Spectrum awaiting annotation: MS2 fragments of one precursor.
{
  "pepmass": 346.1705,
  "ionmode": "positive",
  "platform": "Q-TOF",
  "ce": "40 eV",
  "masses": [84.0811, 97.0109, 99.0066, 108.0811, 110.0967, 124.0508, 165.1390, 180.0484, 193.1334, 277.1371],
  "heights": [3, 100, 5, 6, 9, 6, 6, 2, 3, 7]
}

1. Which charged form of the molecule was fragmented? [M+H]+
2. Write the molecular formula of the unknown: C17H23N5OS
3. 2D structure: O=C(CCn1cncn1)N(Cc1ccsc1)C1CC12CCNCC2
